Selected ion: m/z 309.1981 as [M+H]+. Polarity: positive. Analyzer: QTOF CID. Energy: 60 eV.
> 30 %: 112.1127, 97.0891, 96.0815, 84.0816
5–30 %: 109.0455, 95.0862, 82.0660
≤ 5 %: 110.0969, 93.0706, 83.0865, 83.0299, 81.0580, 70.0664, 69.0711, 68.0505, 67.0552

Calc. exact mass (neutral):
308.1900
Composition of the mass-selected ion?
C17H26FN2O2+
Write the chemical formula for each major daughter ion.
112.1127 C7H14N+, 109.0455 C7H6F+, 97.0891 C6H11N+, 96.0815 C6H10N+, 95.0862 C7H11+, 84.0816 C5H10N+, 82.0660 C5H8N+, 68.0505 C4H6N+
m/z 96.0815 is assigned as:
C6H10N+
Which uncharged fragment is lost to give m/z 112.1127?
C10H12FNO2
Diagnostic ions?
109.0455 = fluorobenzyl; 70.0664 = pyrrolinium (proline/pyrrolidine immonium)
Proposed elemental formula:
C17H25FN2O2
Rings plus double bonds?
6
Annotated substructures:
alcohol, urea, benzene ring, pyrrolidine, aryl fluoride
Molecular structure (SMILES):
CC(C)(O)C1CCCN1C(=O)NCCCc1cccc(F)c1
